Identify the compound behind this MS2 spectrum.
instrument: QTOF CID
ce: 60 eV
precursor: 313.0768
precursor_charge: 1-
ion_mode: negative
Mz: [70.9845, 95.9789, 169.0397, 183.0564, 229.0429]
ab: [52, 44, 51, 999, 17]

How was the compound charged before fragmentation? [M-H]-. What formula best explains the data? C15H14N4O2S. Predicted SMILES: Cc1nnc(CSc2nc(=O)c(C)c(-c3ccccc3)[nH]2)o1.
